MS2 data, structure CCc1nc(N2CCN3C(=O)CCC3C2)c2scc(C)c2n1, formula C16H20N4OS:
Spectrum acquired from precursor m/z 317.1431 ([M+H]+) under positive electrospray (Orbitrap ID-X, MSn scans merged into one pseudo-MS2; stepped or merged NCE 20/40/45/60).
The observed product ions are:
56.0495: 7 "C3H6N+"
124.0757: 11 "C7H10NO+"
149.0168: 13 "C7H5N2S+"
150.0372: 9
164.0403: 9 "C8H8N2S+"
177.0482: 39 "C9H9N2S+"
178.0560: 10 "C9H10N2S+"
179.0639: 18 "C9H11N2S+"
193.0795: 26
194.0747: 61 "C9H12N3S+"
195.0587: 8
205.0795: 14 "C11H13N2S+"
206.0747: 35 "C10H12N3S+"
220.0905: 33 "C11H14N3S+"
232.0905: 94 "C12H14N3S+"
317.1434: 100 "C16H21N4OS+"
